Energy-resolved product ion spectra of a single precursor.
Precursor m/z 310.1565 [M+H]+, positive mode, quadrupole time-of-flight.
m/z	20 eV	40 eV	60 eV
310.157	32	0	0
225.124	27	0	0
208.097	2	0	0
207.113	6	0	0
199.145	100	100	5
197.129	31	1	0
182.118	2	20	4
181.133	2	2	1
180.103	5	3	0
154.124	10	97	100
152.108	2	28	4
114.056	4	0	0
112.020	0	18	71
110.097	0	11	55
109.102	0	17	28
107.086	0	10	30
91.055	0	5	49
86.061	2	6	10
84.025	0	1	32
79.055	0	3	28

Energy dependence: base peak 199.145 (C10H19N2O2+) at low CE -> 154.124 (C9H16NO+) at high CE.
fragments: 225.124 C11H17N2O3+; 199.145 C10H19N2O2+; 182.118 C10H16NO2+; 154.124 C9H16NO+; 112.020 C5H3FNO+; 110.097 C7H12N+; 109.102 C8H13+; 107.086 C8H11+
formula: C15H20FN3O3
smiles: NC(=O)C1CCC(C2CCN(C(=O)c3cc(F)c[nH]3)CC2)O1
